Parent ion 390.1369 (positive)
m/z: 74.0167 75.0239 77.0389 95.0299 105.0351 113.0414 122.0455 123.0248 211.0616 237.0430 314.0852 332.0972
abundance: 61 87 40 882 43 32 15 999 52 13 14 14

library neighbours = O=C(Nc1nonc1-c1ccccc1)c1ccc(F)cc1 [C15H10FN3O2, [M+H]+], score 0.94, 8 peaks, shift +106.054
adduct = [M+H]+
candidate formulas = C21H16FN5O2 (+2.1 ppm), C14H25F2NO7S (-6.1 ppm), C10H18F3N7O6 (+6.6 ppm), C19H26Cl2FNO2 (-7.3 ppm), C21H21F2NO2S (+9.0 ppm); 116 CHNOPSFCl formulas within 10 ppm
formula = C21H16FN5O2
fragments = 123.0248 C7H4FO+; 95.0299 C6H4F+; 77.0389 C6H5+
diagnostic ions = 77.0389 = phenyl
smiles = COCCn1c(NC(=O)c2ccc(F)cc2)c(C#N)c2nc3ccccc3nc21
instrument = Bruker timsTOF Pro 2
collision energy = 60 eV
ccs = 195.1
